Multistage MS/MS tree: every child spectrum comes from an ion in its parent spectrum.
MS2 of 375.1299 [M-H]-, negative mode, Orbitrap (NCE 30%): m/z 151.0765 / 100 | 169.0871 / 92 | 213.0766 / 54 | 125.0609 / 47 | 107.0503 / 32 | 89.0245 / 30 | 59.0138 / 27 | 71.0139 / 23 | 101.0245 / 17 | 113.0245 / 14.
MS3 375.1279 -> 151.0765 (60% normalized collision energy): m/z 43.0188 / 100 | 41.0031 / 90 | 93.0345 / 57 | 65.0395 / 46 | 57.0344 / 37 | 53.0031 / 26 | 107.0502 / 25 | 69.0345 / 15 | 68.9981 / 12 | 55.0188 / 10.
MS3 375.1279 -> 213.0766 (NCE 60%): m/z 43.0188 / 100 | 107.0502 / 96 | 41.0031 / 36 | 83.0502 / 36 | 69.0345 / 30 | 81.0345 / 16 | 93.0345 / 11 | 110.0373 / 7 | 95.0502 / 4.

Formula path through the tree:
C16H23O10- -(C7H12O8)-> C9H11O2-
C16H23O10- -(C6H10O5)-> C10H13O5-
{"formula": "C16H24O10", "class": "Prenol lipids / Terpene glycosides", "np_class": "Terpenoids > Monoterpenoids > Iridoids monoterpenoids", "smiles": "C1(CO)OC(OC2OC=C(C(=O)O)C3CCC(C)(O)C23)C(O)C(O)C1O", "name": "Mussaenosidic acid"}
